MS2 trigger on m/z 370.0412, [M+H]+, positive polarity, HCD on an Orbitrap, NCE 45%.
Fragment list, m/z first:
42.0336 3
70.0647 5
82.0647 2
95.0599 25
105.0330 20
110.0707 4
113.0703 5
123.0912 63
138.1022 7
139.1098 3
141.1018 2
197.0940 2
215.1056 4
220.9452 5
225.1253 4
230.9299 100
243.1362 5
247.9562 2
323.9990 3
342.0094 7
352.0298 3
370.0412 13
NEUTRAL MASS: 369.0338
PRECURSOR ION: C14H17IN3O+
NEUTRAL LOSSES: C2H4 (ethylene) to 342.0094; I (an iodine radical) to 243.1362
DIAGNOSTIC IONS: 105.0330 = benzoyl
FORMULA: C14H16IN3O
SMILES: Cc1nn(CC)c(C)c1NC(=O)c1cccc(I)c1
NAME: N-(1-ethyl-3,5-dimethyl-1H-pyrazol-4-yl)-3-iodobenzamide
